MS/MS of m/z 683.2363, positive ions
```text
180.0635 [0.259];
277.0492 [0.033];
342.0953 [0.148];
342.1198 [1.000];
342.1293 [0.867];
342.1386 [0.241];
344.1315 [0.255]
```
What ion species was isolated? [2M+H]+
MolecularFormula: C16H15F4N3O
Write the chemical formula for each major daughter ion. 180.0635 C7H9F3NO+
Rings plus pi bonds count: 9
What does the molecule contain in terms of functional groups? amide, benzene ring, piperidine, pyrazole, trifluoromethyl, aryl fluoride
Annotation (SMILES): n1cccn1-c1ccc(C(=O)N2CCCC(C(F)(F)F)C2)cc1F
Which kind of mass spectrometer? Bruker timsTOF Pro 2
Collision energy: 60 eV
CCS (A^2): 243.7
